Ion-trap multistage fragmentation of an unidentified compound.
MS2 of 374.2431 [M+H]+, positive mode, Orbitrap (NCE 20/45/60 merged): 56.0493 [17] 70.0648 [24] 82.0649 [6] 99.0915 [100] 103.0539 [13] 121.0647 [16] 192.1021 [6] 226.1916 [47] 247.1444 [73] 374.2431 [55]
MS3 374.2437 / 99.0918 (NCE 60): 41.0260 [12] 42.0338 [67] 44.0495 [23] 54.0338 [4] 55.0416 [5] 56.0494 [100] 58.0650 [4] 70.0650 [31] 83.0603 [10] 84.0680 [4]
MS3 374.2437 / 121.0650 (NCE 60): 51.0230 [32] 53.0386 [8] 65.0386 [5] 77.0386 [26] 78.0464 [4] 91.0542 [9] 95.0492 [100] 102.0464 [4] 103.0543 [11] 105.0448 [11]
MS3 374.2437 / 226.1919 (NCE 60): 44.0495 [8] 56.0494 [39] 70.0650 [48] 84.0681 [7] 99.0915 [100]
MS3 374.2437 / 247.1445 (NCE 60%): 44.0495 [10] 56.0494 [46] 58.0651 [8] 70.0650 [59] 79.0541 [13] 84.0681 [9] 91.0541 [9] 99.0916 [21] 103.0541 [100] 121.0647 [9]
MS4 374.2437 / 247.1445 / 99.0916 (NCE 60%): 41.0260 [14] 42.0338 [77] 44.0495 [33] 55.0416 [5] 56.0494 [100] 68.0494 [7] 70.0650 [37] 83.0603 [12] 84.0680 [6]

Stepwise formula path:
C21H32N3O3+, minus C16H21NO3 gives C5H11N2+
C21H32N3O3+, minus C13H23N3O2 gives C8H9O+
C21H32N3O3+, minus C9H8O2 gives C12H24N3O+
C21H32N3O3+, minus C7H13NO gives C14H19N2O2+, minus C9H8O2 gives C5H11N2+
{"formula": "C21H31N3O3", "smiles": "C1CCCCCN1C(=O)CN1CCN(C(=O)C(O)Cc2ccccc2)CC1"}
